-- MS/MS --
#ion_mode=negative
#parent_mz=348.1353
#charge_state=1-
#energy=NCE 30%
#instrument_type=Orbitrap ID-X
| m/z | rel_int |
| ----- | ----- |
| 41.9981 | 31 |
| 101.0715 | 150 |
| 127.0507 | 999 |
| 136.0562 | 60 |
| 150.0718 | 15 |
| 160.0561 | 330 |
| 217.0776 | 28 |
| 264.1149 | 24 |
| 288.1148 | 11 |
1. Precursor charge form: [M-H]-
2. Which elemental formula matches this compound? C15H19F4N3O2
3. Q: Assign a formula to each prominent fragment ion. 160.0561 C10H7FN-; 136.0562 C8H7FN-; 127.0507 C5H7N2O2-; 101.0715 C4H9N2O-; 41.9981 CNO-
4. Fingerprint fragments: 41.9981 = cyanate
5. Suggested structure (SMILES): CCNC(=O)CNC(=O)C(NCC(F)(F)F)c1ccc(F)cc1C
